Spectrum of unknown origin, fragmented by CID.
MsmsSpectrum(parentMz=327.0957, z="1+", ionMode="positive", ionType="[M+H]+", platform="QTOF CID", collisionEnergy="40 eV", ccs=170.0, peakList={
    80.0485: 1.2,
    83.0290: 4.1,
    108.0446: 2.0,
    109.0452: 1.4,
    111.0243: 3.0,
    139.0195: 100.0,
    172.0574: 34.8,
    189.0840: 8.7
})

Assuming [M+H]+, subtracting the adduct gives 327.0957 - 1.0073 = 326.0884 Da for the neutral.
Tolerance 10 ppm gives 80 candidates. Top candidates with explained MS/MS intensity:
C10H11FN8O4 -0.9 ppm, 100%
C12H14F4N2O4 -1.7 ppm, 100%
C15H13F3N2O3 +1.8 ppm, 100%
C11H12F2N8S +3.2 ppm, 100%
NOTE: C15H13F3N2O3 and C10H11FN8O4 tie on coverage -> reporting C15H13F3N2O3 (+1.8 ppm, RDBE 9)
Taking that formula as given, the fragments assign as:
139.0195 C7H4FO2+, loss of C8H10F2N2O
111.0243 C6H4FO+, loss of C9H10F2N2O2
83.0290 C5H4F+, loss of C10H10F2N2O3
The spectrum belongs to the C15H13F3N2O3 compound c1(C(=O)NCc2cccc(OCC(F)F)n2)ccc(O)cc1F.
